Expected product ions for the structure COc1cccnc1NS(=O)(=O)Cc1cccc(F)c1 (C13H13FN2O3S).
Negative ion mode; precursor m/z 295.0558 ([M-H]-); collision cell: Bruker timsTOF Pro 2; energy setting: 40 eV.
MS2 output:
63.9650 14
67.0291 8
93.0464 100
95.0303 11 C6H4F-
108.0342 22
121.0402 32 C6H5N2O-
154.9926 21 C5H3N2O2S-
188.0496 7
201.0613 11
201.0825 4
